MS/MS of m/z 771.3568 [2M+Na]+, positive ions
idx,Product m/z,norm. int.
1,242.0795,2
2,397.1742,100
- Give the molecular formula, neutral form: C20H26N2O5
- Assign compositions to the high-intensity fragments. 397.1742 C20H26N2NaO5+
- Which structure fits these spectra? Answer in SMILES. O=C(O)CCN(CC1CCCO1)C(=O)CCN1C(=O)CCc2ccccc21
- Instrument: Bruker timsTOF Pro 2
- CE: 40 eV
- Collision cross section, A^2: 271.4
